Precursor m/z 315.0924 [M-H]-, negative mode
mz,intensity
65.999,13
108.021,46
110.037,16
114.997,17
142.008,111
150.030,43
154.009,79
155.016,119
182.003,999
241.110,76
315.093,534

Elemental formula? C15H16N4O2S. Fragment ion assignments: 182.003 C6H4N3O2S-; 154.009 C5H4N3OS-; 142.008 C4H4N3OS-. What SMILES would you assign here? S(CC(=O)N1CCc2ccccc2C1)c1nc(N)cc(=O)[nH]1. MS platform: Bruker timsTOF Pro 2. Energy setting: 20 eV. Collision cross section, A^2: 173.8.
